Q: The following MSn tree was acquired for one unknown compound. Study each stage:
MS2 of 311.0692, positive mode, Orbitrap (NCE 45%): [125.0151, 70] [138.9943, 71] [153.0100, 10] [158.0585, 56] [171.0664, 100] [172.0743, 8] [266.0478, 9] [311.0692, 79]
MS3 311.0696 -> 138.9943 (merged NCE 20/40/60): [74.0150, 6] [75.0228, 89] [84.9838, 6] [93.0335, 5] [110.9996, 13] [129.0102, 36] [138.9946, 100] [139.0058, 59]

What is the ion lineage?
C16H12ClN4O+ -(C9H8N4)-> C7H4ClO+
Adduct: [M+H]+
Formula: C16H11ClN4O
Smiles: O=C(Cn1c2ccccc2n2ncnc12)c1ccc(Cl)cc1
Name: 1-(4-chlorophenyl)-2-(4H-[1,2,4]triazolo[1,5-a]benzimidazol-4-yl)ethanone
